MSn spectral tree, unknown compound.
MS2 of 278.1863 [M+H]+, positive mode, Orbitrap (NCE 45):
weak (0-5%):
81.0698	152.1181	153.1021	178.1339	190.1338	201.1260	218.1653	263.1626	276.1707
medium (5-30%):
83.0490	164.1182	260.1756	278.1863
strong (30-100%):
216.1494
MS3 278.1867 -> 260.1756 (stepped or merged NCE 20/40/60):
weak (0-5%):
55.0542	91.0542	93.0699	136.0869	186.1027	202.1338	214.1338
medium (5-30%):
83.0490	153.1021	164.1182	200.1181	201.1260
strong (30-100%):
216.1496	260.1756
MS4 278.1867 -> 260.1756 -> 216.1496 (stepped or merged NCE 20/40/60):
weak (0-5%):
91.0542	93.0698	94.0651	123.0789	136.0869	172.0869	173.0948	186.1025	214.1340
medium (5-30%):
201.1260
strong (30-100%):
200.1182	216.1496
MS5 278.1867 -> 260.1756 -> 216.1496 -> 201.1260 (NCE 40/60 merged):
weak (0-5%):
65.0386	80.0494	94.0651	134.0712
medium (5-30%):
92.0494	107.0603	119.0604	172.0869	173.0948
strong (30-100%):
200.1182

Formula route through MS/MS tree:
C15H24N3O2+ -(H2O)-> C15H22N3O+ -(C2H4O)-> C13H18N3+ -(CH3)-> C12H15N3+
Which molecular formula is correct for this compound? C15H23N3O2. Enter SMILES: Cc1cc(C(C)C)nc(N2CCC(CC(=O)O)CC2)n1.
